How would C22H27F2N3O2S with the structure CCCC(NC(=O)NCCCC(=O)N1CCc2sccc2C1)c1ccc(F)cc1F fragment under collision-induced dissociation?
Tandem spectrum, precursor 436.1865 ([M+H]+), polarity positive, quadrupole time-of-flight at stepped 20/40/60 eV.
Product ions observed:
436.1867 (0.10) [C22H28F2N3O2S+] 268.1114 (0.02) [C12H18N3O2S+] 253.0826 (0.06) 251.0858 (1.00) 225.1061 (0.21) [C11H17N2OS+] 210.0776 (0.06) 208.0799 (1.00) 207.0958 (0.02) 186.1097 (0.21) [C10H14F2N+] 169.0831 (0.26) [C10H11F2+] 166.0328 (0.09) 140.0535 (0.32) 127.0359 (0.75) [C7H5F2+] 123.0267 (0.14) [C7H7S+] 112.0394 (0.05) [C5H6NO2+] 111.0266 (0.11) [C6H7S+] 98.0603 (0.39) [C5H8NO+] 86.0602 (0.08) [C4H8NO+]
Collision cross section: 210.6
